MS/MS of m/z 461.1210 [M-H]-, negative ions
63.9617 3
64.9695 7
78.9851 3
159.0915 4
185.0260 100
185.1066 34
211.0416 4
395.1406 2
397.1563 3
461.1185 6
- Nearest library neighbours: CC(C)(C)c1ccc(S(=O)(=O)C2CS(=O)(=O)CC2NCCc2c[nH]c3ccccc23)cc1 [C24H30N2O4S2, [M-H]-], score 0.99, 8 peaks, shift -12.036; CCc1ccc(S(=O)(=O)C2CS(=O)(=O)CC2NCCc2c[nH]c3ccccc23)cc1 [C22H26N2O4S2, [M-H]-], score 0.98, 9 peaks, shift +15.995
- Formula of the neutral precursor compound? C22H26N2O5S2
- Structure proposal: c1ccc2[nH]cc(CCNC3CS(=O)(=O)CC3S(=O)(=O)c3ccc(OC)c(C)c3)c2c1
- Instrument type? Orbitrap ID-X
- CE: 20% (normalized)
